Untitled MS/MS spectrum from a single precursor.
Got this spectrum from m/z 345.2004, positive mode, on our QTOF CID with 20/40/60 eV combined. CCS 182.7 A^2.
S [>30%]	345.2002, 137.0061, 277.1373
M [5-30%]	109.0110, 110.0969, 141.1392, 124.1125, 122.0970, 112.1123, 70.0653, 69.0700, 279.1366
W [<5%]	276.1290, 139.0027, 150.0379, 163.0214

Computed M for [M+H]+: 345.2004 - 1.0073 = 344.1931
Considering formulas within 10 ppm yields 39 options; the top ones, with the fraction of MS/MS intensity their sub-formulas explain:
C17H29FN2O2S -0.7 ppm, 66%
C12H30ClFN6S +1.7 ppm, 68%
C20H28N2OS +2.6 ppm, 96%
C13H25FN8S +7.1 ppm, 66%
Final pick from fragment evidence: C20H28N2OS, at +2.6 ppm, RDBE 8.
What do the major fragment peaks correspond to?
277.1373 C15H21N2OS+, loss of isoprene (C5H8)
141.1392 C8H17N2+, loss of C12H12OS
137.0061 C7H5OS+, loss of C13H24N2
124.1125 C8H14N+, loss of C12H15NOS
122.0970 C8H12N+, loss of C12H17NOS
110.0969 C7H12N+, loss of C13H17NOS
109.0110 C6H5S+, loss of C14H24N2O
Best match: CC(C)=CCSc1ccccc1C(=O)NCC1CCN(C2CC2)C1 [C20H28N2OS]
